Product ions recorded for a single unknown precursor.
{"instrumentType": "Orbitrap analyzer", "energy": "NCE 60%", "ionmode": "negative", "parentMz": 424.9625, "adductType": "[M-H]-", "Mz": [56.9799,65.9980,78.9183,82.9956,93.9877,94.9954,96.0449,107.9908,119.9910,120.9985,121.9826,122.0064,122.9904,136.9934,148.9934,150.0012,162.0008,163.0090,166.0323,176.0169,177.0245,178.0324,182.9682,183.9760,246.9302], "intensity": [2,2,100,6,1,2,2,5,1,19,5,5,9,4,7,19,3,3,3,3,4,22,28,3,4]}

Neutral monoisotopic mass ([M-H]-): 424.9625 + 1.0073 = 425.9698 Da
Elemental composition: C16H15BrN2O3S2, -2.3 ppm, RDBE 10.
Fragment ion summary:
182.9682 C6H3N2OS2-, loss of C10H11BrO2
178.0324 C9H8NOS-, loss of C7H6BrNO2S
150.0012 C7H4NOS-, loss of C9H10BrNO2S
148.9934 C7H3NOS-, loss of C9H11BrNO2S
120.9985 C6H3NS-, loss of C10H11BrNO3S
82.9956 C4H3S-, loss of C12H11BrN2O3S
78.9183 Br-, loss of C16H14N2O3S2; bromide
Fragments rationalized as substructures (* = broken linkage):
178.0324 *c1cc(-c2cc(CC)no2)cs1
150.0012 *c1cc(-c2csc(*)c2)on1
148.9934 *c1cc(-c2csc(*)c2)on1
82.9956 *c1csc(*)c1
The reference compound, CCc1cc(-c2csc(S(=O)(=O)Nc3ccc(C)cc3Br)c2)on1, has the formula C16H15BrN2O3S2.
